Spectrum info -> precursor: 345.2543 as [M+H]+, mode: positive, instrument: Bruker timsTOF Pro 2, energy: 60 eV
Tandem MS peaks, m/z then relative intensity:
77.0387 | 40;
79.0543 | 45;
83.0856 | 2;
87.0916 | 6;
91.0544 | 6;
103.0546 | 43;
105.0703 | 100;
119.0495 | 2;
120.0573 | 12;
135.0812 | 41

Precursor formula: C21H33N2O2+
Which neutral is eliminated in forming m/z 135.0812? C12H22N2O
Suggest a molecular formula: C21H32N2O2
Assigned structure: COc1ccccc1C(C)N1CCN(C(=O)CC(C)(C)C2CC2)CC1
